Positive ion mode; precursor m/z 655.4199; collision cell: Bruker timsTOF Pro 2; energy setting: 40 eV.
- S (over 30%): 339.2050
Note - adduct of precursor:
[2M+Na]+
Anyone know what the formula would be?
C19H28N2O2
What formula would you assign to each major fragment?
339.2050 C19H28N2NaO2+
